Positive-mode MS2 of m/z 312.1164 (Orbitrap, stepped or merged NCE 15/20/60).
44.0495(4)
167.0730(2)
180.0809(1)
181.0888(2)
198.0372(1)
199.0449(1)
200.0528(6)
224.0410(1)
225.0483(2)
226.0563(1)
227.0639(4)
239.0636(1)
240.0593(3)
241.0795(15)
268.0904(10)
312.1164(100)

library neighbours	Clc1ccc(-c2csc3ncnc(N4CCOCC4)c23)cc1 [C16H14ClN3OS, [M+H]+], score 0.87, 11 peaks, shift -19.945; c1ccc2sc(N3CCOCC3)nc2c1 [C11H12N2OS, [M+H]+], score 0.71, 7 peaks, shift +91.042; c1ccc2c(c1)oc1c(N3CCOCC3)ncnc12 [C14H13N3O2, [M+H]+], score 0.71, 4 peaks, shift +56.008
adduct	[M+H]+
formula	C17H17N3OS
fragments	268.0904 C15H14N3S+, 227.0639 C13H11N2S+, 44.0495 C2H6N+
smiles	c1(C)sc2ncnc(N3CCOCC3)c2c1-c1ccccc1
